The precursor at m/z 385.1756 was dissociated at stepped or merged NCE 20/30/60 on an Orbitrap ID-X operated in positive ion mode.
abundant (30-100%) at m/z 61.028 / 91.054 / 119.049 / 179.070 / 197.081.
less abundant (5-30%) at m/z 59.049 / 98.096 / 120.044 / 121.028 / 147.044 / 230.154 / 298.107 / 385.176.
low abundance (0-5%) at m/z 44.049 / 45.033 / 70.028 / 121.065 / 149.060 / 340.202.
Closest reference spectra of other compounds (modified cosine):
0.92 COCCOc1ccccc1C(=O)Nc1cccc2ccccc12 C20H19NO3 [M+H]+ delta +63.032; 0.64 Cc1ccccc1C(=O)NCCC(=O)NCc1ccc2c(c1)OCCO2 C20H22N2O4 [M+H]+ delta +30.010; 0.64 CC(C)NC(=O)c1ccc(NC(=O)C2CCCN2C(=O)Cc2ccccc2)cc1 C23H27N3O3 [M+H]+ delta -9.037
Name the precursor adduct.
[M+H]+
What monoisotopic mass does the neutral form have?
384.1685
Molecular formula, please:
C21H24N2O5
Fragmentation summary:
179.070 C10H11O3+, 119.049 C8H7O+, 61.028 C2H5O2+
Precursor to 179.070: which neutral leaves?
C11H14N2O2
Output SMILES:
COCCOc1ccccc1C(=O)Nc1ccc(C(=O)N2CCOCC2)cc1
